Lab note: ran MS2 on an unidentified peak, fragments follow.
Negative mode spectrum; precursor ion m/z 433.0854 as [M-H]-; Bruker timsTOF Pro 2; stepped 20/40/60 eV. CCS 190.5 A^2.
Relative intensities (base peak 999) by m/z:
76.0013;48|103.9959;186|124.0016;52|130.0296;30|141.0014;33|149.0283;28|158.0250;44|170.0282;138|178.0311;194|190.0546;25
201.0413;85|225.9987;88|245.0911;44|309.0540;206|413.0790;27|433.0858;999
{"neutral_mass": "434.0923", "fragments": "170.0282 C7H8NO2S-; 141.0014 C6H5O2S-; 124.0016 C3HF3NO-; 103.9959 C3F2NO-; 76.0013 C2F2N-", "formula": "C18H18F4N2O4S", "smiles": "COc1ccc(CN(C)S(=O)(=O)c2ccc(C(=O)NCC(F)(F)F)cc2)cc1F"}
